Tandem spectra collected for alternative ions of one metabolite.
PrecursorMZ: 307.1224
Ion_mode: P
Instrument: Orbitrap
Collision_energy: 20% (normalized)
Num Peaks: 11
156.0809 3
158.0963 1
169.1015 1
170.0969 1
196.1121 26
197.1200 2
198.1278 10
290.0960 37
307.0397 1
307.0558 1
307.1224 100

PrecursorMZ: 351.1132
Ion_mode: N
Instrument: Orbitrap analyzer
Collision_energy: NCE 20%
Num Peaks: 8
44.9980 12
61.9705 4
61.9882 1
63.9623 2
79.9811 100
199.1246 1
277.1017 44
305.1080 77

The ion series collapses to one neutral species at 306.1151 from 307.1224 as [M+H]+, 306.1150 from 351.1132 as [M+HCOO]-.
Q: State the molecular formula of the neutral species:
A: C14H18N4O2S
Q: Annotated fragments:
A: from the [M+HCOO]- precursor, 305.1080 C14H17N4O2S-; 79.9811 H2NO2S-; 61.9705 NOS-
Q: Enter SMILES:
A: NS(=O)(=O)CCc1cn(-c2cccc3c2CCCC3)nn1
